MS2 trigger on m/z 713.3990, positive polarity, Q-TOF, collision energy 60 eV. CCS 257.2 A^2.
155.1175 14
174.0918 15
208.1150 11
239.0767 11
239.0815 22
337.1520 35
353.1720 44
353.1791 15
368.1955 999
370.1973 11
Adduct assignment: [2M+Na]+. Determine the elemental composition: C19H27N3O3. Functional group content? alcohol; methoxy; urea; benzene ring; indole. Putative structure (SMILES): COc1cccc2[nH]cc(CCNC(=O)NCC3CCCCC3O)c12.
